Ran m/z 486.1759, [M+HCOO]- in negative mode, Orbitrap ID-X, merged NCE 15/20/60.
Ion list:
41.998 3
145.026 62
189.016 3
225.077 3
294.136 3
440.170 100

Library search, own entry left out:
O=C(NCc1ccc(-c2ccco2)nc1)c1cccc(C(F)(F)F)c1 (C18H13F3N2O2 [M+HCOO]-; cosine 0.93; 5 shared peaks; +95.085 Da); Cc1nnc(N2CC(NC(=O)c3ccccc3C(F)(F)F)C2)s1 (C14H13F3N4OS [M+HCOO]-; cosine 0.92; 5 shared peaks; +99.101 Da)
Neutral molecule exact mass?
441.1776
Based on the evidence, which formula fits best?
C23H22F3N5O
Proposed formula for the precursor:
C24H23F3N5O3-
For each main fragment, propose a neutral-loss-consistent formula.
440.170 C23H21F3N5O-; 294.136 C16H16N5O-; 225.077 C12H9N4O-
Elucidated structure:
CN1CCN(c2ccc(-c3cccc(NC(=O)c4ccc(C(F)(F)F)cc4)c3)nn2)CC1
